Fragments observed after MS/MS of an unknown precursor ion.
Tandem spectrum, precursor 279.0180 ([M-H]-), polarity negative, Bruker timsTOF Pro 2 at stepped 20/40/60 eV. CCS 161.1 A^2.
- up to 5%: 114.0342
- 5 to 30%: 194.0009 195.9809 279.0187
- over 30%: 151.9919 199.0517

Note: [M-H]- assumed; M = 279.0180 + 1.0073 = 280.0253 Da.
Mass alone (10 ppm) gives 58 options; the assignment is C12H9ClN2O4, error +0.7 ppm, RDBE 9.
Top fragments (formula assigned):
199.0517 C11H7N2O2-, loss of CHClO2
195.9809 C8H3ClNO3-, loss of C4H5NO
151.9919 C7H3ClNO-, loss of C5H5NO3
Structure: o1nc(C)cc1C(=O)Nc1ccc(Cl)c(C(=O)O)c1 (C12H9ClN2O4).
